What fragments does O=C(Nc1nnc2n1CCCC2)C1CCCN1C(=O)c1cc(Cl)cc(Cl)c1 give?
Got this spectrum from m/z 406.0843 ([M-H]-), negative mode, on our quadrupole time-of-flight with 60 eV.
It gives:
[137.082]=100.0
[178.006]=19.2
[206.036]=11.0
